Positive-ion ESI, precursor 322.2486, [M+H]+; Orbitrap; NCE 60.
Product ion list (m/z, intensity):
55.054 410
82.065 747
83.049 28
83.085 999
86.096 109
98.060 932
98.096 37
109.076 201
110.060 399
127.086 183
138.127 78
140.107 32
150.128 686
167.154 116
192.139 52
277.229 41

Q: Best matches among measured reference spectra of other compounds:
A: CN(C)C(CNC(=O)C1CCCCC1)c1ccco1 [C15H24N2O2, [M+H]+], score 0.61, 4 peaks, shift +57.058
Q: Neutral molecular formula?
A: C18H31N3O2
Q: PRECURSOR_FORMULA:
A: C18H32N3O2+
Q: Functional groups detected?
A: amide, tertiary amine, piperidine
Q: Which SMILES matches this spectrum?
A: C1CCCCC1C(=O)N1CCC(C(N)=O)(N2CCCCC2)CC1
